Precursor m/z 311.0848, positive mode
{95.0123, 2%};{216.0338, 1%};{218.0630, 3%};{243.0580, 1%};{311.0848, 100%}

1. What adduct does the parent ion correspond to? [M+H]+
2. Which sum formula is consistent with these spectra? C17H14N2O2S
3. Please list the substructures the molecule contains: benzene ring; furan; thiazole
4. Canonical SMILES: Cn1c2c(sc1=NC(=O)c1ccco1)CCc1ccccc1-2
5. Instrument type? Orbitrap ID-X
6. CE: NCE 20
